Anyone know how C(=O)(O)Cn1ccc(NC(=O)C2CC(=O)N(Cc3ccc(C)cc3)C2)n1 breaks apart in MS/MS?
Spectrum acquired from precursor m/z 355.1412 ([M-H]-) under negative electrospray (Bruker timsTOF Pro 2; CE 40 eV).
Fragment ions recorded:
| 96.058 | 0.054 |,
| 98.024 | 1.000 |,
| 110.024 | 0.033 |,
| 134.071 | 0.026 |,
| 177.056 | 0.023 |,
| 178.060 | 0.268 |,
| 202.086 | 0.027 |,
| 205.072 | 0.030 |,
| 207.089 | 0.404 |,
| 213.102 | 0.031 |,
| 214.088 | 0.079 |,
| 231.115 | 0.450 |
CCS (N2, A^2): 183.1
